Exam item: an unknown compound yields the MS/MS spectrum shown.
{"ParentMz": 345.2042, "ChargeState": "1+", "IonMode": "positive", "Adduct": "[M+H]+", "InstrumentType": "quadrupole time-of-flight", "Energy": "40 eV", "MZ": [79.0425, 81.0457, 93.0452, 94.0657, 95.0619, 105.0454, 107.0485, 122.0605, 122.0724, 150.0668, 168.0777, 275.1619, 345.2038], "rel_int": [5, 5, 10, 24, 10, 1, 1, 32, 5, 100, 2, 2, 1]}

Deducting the [M+H]+ adduct from the precursor gives 345.2042 - 1.0073 = 344.1969 Da.
38 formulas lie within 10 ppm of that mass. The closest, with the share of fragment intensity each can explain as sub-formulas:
C15H29N4O3P -2.3 ppm, 100%
C17H24N6O2 +2.5 ppm, 100%
C12H25ClN10 +5.0 ppm, 100%
C16H28N2O6 +6.4 ppm, 99%
Same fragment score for C17H24N6O2 and C12H25ClN10; reported formula C17H24N6O2 (error +2.5 ppm, RDBE 9).
Consistent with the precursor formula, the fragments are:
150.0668 C7H8N3O+, loss of C10H17N3O
122.0724 C6H8N3+, loss of C11H17N3O2
122.0605 C7H8NO+, loss of C10H17N5O
95.0619 C5H7N2+, loss of C12H18N4O2
94.0657 C6H8N+, loss of C11H17N5O2
93.0452 C5H5N2+, loss of C12H20N4O2
81.0457 C4H5N2+, loss of C13H20N4O2
79.0425 C5H5N+, loss of C12H20N5O2
Candidate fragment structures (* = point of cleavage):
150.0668 *C(=O)c1ccc(N(C)C)nn1
122.0724 *c1ccc(N(C)C)nn1
81.0457 *c1ccc(*)nn1
We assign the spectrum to N,N-dimethyl-6-{3-[5-(propan-2-yl)-1,2,4-oxadiazol-3-yl]piperidine-1-carbonyl}pyridazin-3-amine, formula C17H24N6O2, SMILES CC(C)c1nc(C2CCCN(C(=O)c3ccc(N(C)C)nn3)C2)no1.
